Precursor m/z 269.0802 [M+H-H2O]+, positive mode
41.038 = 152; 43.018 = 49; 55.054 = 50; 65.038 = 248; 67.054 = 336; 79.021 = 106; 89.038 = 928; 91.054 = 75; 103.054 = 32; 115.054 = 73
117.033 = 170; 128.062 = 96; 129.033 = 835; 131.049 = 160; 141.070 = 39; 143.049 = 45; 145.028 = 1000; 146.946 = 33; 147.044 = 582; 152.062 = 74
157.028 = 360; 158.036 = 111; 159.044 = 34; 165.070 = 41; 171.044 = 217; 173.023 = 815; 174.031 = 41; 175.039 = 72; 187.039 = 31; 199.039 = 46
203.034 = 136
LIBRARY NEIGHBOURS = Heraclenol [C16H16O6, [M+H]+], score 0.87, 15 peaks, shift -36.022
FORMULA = C16H14O5
PRECURSOR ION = C16H13O4+
FRAGMENTS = 173.023 C10H5O3+; 171.044 C11H7O2+; 157.028 C10H5O2+; 67.054 C5H7+; 65.038 C5H5+
NP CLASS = Shikimates and Phenylpropanoids > Coumarins
SMILES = CC1(C)OC1COc1c2occc2cc2ccc(=O)oc12
NAME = Heraclenin
MAIN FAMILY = Apiaceae
INSTRUMENT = Orbitrap ID-X
COLLISION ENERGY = NCE 60
